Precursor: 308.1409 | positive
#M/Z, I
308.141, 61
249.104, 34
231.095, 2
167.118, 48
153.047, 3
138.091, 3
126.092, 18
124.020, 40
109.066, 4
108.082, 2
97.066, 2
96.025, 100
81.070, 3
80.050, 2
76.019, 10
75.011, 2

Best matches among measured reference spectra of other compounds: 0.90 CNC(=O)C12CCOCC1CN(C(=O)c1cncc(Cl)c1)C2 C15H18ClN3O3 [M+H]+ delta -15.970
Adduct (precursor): [M+H]+
Formulas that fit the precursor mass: C7H20ClF2N7O2 (+0.4 ppm), C15H18FN3O3 (+1.3 ppm), C9H20F3N3O5 (-6.1 ppm); 31 CHNOPSFCl formulas within 10 ppm
Composition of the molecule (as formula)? C15H18FN3O3
What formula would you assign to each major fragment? 249.104 C13H14FN2O2+; 167.118 C9H15N2O+; 126.092 C7H12NO+; 124.020 C6H3FNO+; 96.025 C5H3FN+
Which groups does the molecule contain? amide; pyridine; pyrrolidine; aryl fluoride
SMILES: CNC(=O)C12CCOCC1CN(C(=O)c1ccc(F)cn1)C2
Which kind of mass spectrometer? Bruker timsTOF Pro 2
Which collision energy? 20/40/60 eV combined
CCS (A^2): 167.1
